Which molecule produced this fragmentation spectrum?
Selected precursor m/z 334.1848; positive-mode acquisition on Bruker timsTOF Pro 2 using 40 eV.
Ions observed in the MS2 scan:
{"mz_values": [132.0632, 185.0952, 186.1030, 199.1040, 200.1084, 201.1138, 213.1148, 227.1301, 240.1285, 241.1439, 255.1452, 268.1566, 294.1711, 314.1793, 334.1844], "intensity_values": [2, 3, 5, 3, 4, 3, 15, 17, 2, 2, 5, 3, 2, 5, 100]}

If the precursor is [M+H]+, then M = 334.1848 - 1.0073 = 333.1775 Da.
Mass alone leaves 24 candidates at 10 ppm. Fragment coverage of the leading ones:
C16H26ClF2N3 -2.4 ppm, 83%
C17H21F2N5 +3.1 ppm, 97%
C10H24N9O2P -4.6 ppm, 86%
C16H23N5O3 -7.7 ppm, 84%
C12H24FN7OS +8.5 ppm, 78%
Only C17H21F2N5 explains m/z 314.1793, assigning it to C17H21FN5+; C10H24N9O2P does not.
Of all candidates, C17H21F2N5 explains the product ions best (+3.1 ppm, RDBE 9).
Fragment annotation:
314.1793 C17H21FN5+, loss of hydrogen fluoride (FH)
227.1301 C13H15N4+, loss of C4H7F2N
213.1148 C12H13N4+, loss of C5H9F2N
186.1030 C11H12N3+, loss of C6H10F2N2
Likely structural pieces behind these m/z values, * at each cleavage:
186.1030 *c1cc(CC)nc(-c2ccncc2)n1
Note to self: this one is CCc1cc(N2CCN(CC(F)F)CC2)nc(-c2ccncc2)n1, C17H21F2N5.
Similar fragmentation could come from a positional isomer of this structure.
